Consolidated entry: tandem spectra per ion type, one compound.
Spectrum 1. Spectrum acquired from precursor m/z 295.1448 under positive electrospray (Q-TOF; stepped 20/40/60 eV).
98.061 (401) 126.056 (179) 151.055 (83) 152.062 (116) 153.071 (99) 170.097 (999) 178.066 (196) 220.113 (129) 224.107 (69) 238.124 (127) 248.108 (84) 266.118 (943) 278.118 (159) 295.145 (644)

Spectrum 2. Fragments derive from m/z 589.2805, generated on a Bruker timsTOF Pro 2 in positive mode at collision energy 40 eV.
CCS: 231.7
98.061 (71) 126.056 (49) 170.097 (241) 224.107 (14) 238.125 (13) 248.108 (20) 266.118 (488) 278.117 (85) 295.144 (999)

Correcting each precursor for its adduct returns 294.1375 from 295.1448 as [M+H]+, 294.1366 from 589.2805 as [2M+H]+.
1. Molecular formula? C18H18N2O2
2. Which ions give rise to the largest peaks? from the [M+H]+ precursor, 266.118 C17H16NO2+; 178.066 C13H8N+; 170.097 C12H12N+; 126.056 C6H8NO2+; 98.061 C5H8NO+
3. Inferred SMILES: O=C1CCC(C(=O)Nc2ccccc2-c2ccccc2)CN1
